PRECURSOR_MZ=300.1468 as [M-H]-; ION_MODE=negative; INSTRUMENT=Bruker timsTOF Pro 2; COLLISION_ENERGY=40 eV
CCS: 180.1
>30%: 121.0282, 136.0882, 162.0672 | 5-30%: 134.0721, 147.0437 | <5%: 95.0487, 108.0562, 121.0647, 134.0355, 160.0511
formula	C15H19N5O2
smiles	CC1CC1c1cc(NC(=O)Nc2c(C)noc2C2CC2)[nH]n1
